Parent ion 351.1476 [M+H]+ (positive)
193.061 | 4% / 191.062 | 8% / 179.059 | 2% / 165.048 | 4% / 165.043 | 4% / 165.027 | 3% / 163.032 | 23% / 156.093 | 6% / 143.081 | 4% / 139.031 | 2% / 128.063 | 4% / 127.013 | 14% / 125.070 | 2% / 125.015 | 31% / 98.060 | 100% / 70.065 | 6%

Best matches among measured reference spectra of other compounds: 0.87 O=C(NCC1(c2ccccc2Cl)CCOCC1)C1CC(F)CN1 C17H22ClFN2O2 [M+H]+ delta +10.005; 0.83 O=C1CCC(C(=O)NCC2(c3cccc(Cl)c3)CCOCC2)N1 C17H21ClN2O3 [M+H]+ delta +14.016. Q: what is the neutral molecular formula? C18H23ClN2O3. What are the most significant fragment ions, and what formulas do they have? 191.062 C12H12Cl+, 163.032 C10H8Cl+, 156.093 C12H12+, 125.015 C7H6Cl+, 98.060 C5H8NO+. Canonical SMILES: O=C1CCCC(C(=O)NCC2(c3ccc(Cl)cc3)CCOCC2)N1. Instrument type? Bruker timsTOF Pro 2. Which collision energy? 40 eV. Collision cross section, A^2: 177.1.
